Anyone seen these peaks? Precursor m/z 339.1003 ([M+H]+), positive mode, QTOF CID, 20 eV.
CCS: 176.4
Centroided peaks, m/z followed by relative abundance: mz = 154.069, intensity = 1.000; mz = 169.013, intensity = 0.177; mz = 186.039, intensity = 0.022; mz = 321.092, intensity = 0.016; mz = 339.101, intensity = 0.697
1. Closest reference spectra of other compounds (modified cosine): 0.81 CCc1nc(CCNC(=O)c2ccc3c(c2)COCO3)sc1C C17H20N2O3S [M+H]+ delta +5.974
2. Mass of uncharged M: 338.0923
3. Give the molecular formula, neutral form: C16H19FN2OS2
4. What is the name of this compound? N-[2-(4-ethyl-5-methyl-1,3-thiazol-2-yl)ethyl]-2-fluoro-6-(methylsulfanyl)benzamide
5. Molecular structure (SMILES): CCc1nc(CCNC(=O)c2c(F)cccc2SC)sc1C
